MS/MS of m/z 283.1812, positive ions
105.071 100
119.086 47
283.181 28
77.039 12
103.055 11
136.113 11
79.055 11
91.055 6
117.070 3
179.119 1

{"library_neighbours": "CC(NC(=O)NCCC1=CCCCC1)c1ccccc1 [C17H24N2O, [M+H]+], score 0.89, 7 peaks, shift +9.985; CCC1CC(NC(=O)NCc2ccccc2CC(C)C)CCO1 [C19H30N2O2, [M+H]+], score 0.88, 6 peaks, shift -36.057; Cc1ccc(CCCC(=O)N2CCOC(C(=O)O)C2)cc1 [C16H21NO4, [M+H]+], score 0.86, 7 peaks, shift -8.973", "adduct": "[M+H]+", "candidate_formulas": "C18H22N2O (+2.5 ppm), C8H23FN8S (-4.0 ppm), C13H28FO3P (-7.4 ppm); 14 CHNOPSFCl formulas within 10 ppm", "formula": "C18H22N2O", "precursor_ion": "C18H23N2O+", "name": "1-[2-(2-methylphenyl)ethyl]-3-[(4-methylphenyl)methyl]urea", "smiles": "Cc1ccc(CNC(=O)NCCc2ccccc2C)cc1", "instrument": "Bruker timsTOF Pro 2", "collision_energy": "20/40/60 eV combined", "ccs": "164.6"}
